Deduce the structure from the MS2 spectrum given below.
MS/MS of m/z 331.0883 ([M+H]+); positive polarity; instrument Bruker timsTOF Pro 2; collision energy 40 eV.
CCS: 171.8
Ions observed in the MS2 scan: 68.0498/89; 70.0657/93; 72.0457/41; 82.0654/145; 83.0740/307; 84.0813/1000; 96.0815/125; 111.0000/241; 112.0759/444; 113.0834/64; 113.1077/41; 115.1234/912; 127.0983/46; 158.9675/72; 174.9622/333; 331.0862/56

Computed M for [M+H]+: 331.0883 - 1.0073 = 330.0810
formula_candidates=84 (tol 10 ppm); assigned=C14H19ClN2O3S; error=+1.6 ppm; rdbe=6
Taking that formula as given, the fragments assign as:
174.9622 C6H4ClO2S+, loss of C8H16N2O
115.1234 C6H15N2+, loss of C8H5ClO3S
112.0759 C6H10NO+, loss of C8H10ClNO2S
84.0813 C5H10N+, loss of C9H10ClNO3S
83.0740 C5H9N+, loss of C9H11ClNO3S
Name: 2-(4-chlorobenzenesulfonyl)-1-{3-[(methylamino)methyl]pyrrolidin-1-yl}ethan-1-one; Formula: C14H19ClN2O3S; SMILES: CNCC1CCN(C(=O)CS(=O)(=O)c2ccc(Cl)cc2)C1
